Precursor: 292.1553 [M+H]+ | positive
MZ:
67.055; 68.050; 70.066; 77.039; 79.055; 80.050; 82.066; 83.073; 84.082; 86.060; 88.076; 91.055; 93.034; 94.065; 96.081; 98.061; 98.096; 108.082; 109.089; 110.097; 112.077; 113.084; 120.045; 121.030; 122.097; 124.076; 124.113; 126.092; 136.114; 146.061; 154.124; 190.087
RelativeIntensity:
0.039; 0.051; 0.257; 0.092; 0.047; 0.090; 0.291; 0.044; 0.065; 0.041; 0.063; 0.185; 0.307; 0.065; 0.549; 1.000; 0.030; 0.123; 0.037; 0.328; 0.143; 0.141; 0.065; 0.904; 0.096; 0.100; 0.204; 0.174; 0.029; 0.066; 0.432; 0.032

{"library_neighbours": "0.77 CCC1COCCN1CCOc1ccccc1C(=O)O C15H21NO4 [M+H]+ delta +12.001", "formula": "C16H21NO4", "smiles": "O=C(O)c1ccccc1OCCN1CCOC2CCCC21", "instrument": "Bruker timsTOF Pro 2", "collision_energy": "60 eV", "ccs": "162.8"}
